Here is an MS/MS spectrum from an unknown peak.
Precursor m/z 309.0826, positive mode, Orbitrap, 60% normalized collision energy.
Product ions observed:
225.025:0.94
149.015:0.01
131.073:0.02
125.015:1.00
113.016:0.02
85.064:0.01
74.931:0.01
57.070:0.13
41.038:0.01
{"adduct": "[M+H]+", "formula": "C15H17ClN2OS", "rdbe": "8", "smiles": "CCCCC(=O)Nc1ncc(Cc2ccccc2Cl)s1"}
